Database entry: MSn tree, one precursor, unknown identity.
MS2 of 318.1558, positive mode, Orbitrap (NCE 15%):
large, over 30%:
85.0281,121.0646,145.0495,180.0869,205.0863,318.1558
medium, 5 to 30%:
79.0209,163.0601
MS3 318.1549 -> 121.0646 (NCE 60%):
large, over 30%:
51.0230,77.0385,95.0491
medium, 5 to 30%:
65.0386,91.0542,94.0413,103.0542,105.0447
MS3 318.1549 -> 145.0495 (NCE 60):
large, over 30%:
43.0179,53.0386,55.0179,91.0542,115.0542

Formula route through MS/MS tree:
C14H24NO7+ -(C6H15NO6)-> C8H9O+
C14H24NO7+ -(C8H15NO3)-> C6H9O4+
Adduct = [M+NH4]+
Formula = C14H20O7
Smiles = OCCc1ccc(OC2OC(CO)C(O)C(O)C2O)cc1
Name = Icariside D2
Reported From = Rhodiola crenulata
